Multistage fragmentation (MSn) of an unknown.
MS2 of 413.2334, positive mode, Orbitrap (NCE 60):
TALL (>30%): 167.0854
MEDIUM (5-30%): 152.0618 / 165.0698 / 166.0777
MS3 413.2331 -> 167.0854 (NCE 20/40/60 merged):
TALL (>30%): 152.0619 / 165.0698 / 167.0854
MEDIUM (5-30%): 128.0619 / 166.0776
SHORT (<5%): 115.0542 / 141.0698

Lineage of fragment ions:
C26H29N4O+ -(C13H18N4O)-> C13H11+
1. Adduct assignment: [M+H]+
2. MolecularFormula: C26H28N4O
3. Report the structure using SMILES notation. Cc1cc(C(=O)N2CCN(C(c3ccccc3)c3ccccc3)CC2)nc(C2CC2)n1
